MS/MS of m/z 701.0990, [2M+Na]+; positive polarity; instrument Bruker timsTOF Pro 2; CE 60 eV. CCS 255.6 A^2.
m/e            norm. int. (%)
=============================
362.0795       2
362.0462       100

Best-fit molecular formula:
C13H14ClN5O2S
